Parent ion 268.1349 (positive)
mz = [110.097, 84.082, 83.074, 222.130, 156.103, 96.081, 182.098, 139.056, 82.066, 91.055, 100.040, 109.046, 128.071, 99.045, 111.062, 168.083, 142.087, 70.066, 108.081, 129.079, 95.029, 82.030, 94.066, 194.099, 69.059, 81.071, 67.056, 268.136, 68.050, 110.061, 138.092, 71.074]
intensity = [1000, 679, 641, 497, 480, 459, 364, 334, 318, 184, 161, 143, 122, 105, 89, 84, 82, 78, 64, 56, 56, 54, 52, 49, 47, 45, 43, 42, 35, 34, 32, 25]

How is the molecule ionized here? [M+H]+. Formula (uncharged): C14H18FNO3. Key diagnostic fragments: 109.046 = fluorobenzyl; 84.082 = tetrahydropyridinium (piperidine type). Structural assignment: O=C(O)C1CCCN(CCOc2ccccc2F)C1. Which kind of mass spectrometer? Bruker timsTOF Pro 2. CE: 40 eV. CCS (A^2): 158.9.
